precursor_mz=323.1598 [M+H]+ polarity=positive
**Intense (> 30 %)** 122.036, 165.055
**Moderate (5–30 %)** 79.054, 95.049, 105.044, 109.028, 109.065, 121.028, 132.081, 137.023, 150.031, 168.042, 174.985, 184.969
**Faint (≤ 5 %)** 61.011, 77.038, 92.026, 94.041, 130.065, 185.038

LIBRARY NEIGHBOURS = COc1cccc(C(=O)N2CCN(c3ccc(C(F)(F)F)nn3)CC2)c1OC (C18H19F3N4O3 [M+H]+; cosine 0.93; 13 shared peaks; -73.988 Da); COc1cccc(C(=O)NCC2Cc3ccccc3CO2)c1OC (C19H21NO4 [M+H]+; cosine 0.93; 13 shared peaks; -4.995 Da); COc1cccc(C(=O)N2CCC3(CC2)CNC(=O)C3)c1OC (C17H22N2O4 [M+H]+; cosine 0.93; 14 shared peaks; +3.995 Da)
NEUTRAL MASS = 322.1529
CANDIDATE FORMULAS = C16H22N2O5 (-1.1 ppm), C15H28FO2PS (-2.0 ppm), C17H26N2S2 (-3.8 ppm), C15H25F2O3P (+4.9 ppm); 19 CHNOPSFCl formulas within 5 ppm
FORMULA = C16H22N2O5
DIAGNOSTIC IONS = 77.038 = phenyl
RDBE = 7
GROUPS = carboxylic acid, amide, methoxy, tertiary amine, benzene ring, piperazine
SMILES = COc1cccc(C(=O)N2CCN(C(C)C(=O)O)CC2)c1OC
INSTRUMENT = Orbitrap ID-X
COLLISION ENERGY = NCE 60%
